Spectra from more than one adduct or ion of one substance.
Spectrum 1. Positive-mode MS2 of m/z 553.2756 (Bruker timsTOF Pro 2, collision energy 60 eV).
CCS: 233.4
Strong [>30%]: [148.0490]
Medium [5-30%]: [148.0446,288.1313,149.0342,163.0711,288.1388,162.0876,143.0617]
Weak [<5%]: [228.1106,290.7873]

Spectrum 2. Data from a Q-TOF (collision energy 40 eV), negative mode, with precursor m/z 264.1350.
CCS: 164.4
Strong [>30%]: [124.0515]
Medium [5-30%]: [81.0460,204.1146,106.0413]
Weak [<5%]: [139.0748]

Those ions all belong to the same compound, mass 265.1432 from 553.2756 as [2M+Na]+, 265.1423 from 264.1350 as [M-H]-.
Provide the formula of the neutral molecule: C13H19N3O3
Which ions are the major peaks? from the [2M+Na]+ precursor, 288.1313 C13H19N3NaO3+; 228.1106 C11H15N3NaO+; 148.0490 C5H7N3NaO+
Top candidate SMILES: Cc1cc(C(=O)NC2(CC(=O)O)CCCCC2)n[nH]1
What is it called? 2-[1-(5-methyl-1H-pyrazole-3-amido)cyclohexyl]acetic acid
